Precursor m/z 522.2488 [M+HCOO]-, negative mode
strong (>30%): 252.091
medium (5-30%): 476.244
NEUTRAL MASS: 477.2507
CANDIDATE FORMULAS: C24H36ClN5O3 (-0.1 ppm), C27H37F2NO2S (-1.5 ppm), C27H34F3NO3 (+3.2 ppm); 73 CHNOPSFCl formulas within 5 ppm
FORMULA: C24H36ClN5O3
PRECURSOR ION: C25H37ClN5O5-
FRAGMENTS: 476.244 C24H35ClN5O3-; 252.091 C12H15ClN3O-
SMILES: CCC(CC)C(=O)N1CCC(NC(=O)N2CCN(CC(=O)Nc3ccccc3Cl)CC2)CC1
INSTRUMENT: Orbitrap ID-X
COLLISION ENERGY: 20% (normalized)
